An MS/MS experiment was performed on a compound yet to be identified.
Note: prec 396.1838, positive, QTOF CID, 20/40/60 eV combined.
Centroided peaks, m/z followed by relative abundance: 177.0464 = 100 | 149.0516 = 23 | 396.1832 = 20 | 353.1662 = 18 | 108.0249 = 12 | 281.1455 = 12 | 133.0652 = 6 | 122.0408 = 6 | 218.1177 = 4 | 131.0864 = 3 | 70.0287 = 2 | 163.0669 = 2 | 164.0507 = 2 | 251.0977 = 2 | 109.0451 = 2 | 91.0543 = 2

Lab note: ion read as [M+H]+, so M = 396.1838 - 1.0073 = 395.1765 Da.
Filtering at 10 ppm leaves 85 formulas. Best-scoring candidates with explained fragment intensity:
C20H29NO5S -0.3 ppm, 98%
C21H22FN5O2 +1.9 ppm, 100%
C19H27FN3O3P -2.2 ppm, 93%
C20H27ClFN3O2 -2.7 ppm, 93%
Coverage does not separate C21H22FN5O2 from C20H29NO5S; the formula is C21H22FN5O2 (+1.9 ppm, RDBE 13).
Assign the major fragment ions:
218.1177 C13H16NO2+, loss of C8H7FN4
133.0652 C9H9O+, loss of C12H14FN5O
122.0408 C7H5FN+, loss of C14H18N4O2
108.0249 C6H3FN+, loss of C15H20N4O2
Matched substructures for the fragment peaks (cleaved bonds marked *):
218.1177 *C(=O)N1CCOC(c2ccc(CC)cc2)C1
133.0652 *OC(*)c1ccc(CC)cc1
What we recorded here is 2-(4-ethylphenyl)-4-[2-fluoro-4-(5-methyl-1H-1,2,3,4-tetrazol-1-yl)benzoyl]morpholine, with formula C21H22FN5O2 and SMILES CCc1ccc(C2CN(C(=O)c3ccc(-n4nnnc4C)cc3F)CCO2)cc1.
